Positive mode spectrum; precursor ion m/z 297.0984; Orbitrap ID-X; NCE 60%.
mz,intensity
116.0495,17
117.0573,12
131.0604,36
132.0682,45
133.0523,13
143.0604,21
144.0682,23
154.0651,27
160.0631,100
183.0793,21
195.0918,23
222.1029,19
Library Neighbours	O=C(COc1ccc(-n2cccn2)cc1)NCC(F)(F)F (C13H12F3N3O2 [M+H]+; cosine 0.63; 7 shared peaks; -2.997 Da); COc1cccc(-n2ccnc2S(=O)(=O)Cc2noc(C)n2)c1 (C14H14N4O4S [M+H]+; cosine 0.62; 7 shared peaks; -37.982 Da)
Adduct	[M+H]+
Neutral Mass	296.0909
Candidate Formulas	C15H12N4O3 (+0.6 ppm), C12H16ClF3N2O (+2.7 ppm), C10H13ClN8O (+3.5 ppm), C13H17N2O4P (-5.0 ppm); 20 CHNOPSFCl formulas within 5 ppm
Formula	C15H12N4O3
Smiles	Cc1cc([N+](=O)[O-])cnc1Oc1ccc(-n2cccn2)cc1
Name	3-methyl-5-nitro-2-[4-(1H-pyrazol-1-yl)phenoxy]pyridine
